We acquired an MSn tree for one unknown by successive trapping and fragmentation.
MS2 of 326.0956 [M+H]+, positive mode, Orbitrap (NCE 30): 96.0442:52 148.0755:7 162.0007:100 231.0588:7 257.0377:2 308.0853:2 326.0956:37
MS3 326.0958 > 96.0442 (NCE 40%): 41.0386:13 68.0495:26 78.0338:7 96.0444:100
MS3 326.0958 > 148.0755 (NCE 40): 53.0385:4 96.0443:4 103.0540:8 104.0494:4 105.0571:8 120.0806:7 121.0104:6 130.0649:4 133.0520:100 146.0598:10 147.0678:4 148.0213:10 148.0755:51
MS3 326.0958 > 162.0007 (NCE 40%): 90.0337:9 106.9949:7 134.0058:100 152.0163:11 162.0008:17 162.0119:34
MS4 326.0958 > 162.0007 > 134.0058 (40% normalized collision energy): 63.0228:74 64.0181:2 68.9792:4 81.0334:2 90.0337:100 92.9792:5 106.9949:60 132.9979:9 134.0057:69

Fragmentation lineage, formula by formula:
C17H16N3O2S+ -(C12H10N2OS)-> C5H6NO+
C17H16N3O2S+ -(C8H6N2OS)-> C9H10NO+
C17H16N3O2S+ -(C9H12N2O)-> C8H4NOS+ -(CO)-> C7H4NS+
Formula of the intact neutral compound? C17H15N3O2S
What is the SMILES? O=C(c1ccc2ncsc2c1)N1CC(COc2cccnc2)C1
